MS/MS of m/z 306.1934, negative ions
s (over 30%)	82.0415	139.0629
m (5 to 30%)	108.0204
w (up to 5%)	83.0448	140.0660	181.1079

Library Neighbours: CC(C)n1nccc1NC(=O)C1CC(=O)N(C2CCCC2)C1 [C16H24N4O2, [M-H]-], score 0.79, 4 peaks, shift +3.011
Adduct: [M-H]-
Formula: C15H25N5O2
Smiles: CC(C)n1nccc1NC(=O)CNC(=O)NC1CCCCC1
Instrument: Bruker timsTOF Pro 2
Collision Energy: 60 eV
Ccs: 181.8
